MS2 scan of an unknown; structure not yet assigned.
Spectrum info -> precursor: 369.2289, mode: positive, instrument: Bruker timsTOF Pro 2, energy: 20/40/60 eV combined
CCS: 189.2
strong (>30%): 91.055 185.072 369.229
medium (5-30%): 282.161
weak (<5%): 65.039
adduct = [M+H]+
fragments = 282.161 C17H20N3O+, 185.072 C11H9N2O+, 91.055 C7H7+
neutral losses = C4H9NO (morpholine) to 282.161
diagnostic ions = 91.055 = benzyl/tropylium
formula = C21H28N4O2
groups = amide; tertiary amine; benzene ring; piperidine; morpholine; pyrazole
smiles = O=C(c1cnn(Cc2ccccc2)c1)N1CCC(CN2CCOCC2)CC1
name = 4-{[1-(1-benzyl-1H-pyrazole-4-carbonyl)piperidin-4-yl]methyl}morpholine
